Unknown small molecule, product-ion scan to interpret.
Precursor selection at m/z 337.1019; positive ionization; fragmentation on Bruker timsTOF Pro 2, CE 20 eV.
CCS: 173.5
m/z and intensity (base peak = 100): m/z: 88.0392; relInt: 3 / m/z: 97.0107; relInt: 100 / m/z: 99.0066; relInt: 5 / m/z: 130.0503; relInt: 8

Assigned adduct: [M+H]+. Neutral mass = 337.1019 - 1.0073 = 336.0946 Da.
91 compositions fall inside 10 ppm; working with C16H17FN2O3S (+0.7 ppm; RDBE 9).
Fragment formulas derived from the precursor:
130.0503 C5H8NO3+, loss of C11H10FNS
99.0066 C4H3O3+, loss of C12H15FN2S
97.0107 C5H5S+, loss of C11H13FN2O3
Cleavage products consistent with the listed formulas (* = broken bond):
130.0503 *C(=O)CCNC(=O)OC
97.0107 *Cc1cccs1
Match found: C16H17FN2O3S / COC(=O)NCCC(=O)N(Cc1cccs1)c1ccc(F)cc1
